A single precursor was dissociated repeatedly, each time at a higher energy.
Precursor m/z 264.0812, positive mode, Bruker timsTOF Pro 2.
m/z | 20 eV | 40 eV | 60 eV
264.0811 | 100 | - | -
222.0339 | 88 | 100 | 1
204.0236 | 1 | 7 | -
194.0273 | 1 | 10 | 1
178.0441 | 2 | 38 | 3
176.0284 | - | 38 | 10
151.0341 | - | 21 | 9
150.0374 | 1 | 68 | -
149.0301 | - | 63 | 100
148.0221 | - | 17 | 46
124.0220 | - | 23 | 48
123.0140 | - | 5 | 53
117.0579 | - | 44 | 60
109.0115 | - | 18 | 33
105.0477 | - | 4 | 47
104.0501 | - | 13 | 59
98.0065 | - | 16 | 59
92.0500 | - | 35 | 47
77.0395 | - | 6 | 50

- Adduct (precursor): [M+H]+
- Interpreted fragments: 222.0339 C9H8N3O2S+, 178.0441 C8H8N3S+, 176.0284 C8H6N3S+, 117.0579 C8H7N+, 104.0501 C7H6N+, 92.0500 C6H6N+
- Which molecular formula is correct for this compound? C12H13N3O2S
- Report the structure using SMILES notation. CCCn1nccc1C=Cc1ncc(C(=O)O)s1
- Annotated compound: 2-[2-(1-propyl-1H-pyrazol-5-yl)ethenyl]-1,3-thiazole-5-carboxylic acid
